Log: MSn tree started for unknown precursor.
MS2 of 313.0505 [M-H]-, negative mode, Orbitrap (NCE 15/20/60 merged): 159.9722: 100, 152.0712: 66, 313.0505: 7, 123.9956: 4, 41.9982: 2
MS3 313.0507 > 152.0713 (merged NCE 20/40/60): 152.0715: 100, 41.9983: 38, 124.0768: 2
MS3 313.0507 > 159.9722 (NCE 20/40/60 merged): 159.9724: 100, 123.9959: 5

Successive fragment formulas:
C14H15Cl2N2O2- -(C6H5Cl2N)-> C8H10NO2-
C14H15Cl2N2O2- -(C8H11NO2)-> C6H4Cl2N-
- Identify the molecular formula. C14H16Cl2N2O2
- What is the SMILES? NC(=O)C1CCCCC1C(=O)Nc1ccc(Cl)c(Cl)c1
- What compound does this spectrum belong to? Lu AF21934
